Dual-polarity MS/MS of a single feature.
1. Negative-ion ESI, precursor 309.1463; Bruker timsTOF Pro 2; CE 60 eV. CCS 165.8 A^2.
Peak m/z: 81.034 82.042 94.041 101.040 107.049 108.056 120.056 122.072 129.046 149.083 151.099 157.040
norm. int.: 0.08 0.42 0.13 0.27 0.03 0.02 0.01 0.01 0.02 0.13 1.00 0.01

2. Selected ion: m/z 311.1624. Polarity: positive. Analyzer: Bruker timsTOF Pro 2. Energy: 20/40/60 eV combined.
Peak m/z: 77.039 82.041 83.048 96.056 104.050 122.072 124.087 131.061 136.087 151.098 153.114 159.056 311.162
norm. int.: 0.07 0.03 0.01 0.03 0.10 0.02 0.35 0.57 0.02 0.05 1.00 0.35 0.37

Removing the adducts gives 310.1536 from 309.1463 as [M-H]-; 310.1551 from 311.1624 as [M+H]+.
Q: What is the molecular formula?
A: C16H18N6O
Q: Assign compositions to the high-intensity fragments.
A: from the [M-H]- precursor, 151.099 C7H11N4-, 149.083 C7H9N4-, 94.041 C4H4N3-, 82.042 C3H4N3-, 81.034 C5H5O-
Q: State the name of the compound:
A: 2-(1H-indazol-3-yl)-1-[3-(4H-1,2,4-triazol-3-yl)piperidin-1-yl]ethan-1-one
Q: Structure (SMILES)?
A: O=C(Cc1n[nH]c2ccccc12)N1CCCC(c2nnc[nH]2)C1
